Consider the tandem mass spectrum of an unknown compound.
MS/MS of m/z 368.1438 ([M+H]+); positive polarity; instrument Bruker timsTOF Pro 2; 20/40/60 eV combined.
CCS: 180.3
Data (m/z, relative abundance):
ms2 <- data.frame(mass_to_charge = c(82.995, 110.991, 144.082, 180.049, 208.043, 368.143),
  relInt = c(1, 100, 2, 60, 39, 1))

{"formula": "C20H21N3O2S", "smiles": "O=C(NCCc1c[nH]c2ccccc12)C1CCCN1C(=O)c1cccs1"}
